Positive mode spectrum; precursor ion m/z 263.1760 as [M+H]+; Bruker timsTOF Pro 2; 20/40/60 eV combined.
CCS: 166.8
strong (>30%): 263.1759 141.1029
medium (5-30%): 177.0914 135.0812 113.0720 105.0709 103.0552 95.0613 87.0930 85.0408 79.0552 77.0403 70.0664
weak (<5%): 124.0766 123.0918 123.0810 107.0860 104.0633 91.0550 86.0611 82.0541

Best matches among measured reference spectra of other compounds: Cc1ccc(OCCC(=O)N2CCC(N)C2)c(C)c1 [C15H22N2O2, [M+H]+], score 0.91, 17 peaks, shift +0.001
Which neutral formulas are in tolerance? C8H22N8S (-0.3 ppm), C15H22N2O2 (+2.3 ppm), C13H27O3P (-4.0 ppm), C10H23ClN6 (+5.5 ppm), C8H19FN8O (+8.2 ppm); 7 CHNOPSFCl formulas within 10 ppm
What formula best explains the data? C15H22N2O2
Which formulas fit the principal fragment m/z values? 177.0914 C11H13O2+; 141.1029 C7H13N2O+; 135.0812 C9H11O+; 105.0709 C8H9+; 95.0613 C5H7N2+; 87.0930 C4H11N2+; 85.0408 C3H5N2O+; 77.0403 C6H5+
List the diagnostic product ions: 77.0403 = phenyl; 70.0664 = pyrrolinium (proline/pyrrolidine immonium)
Tentative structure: Cc1cccc(OCCC(=O)N2CCC(N)C2)c1C
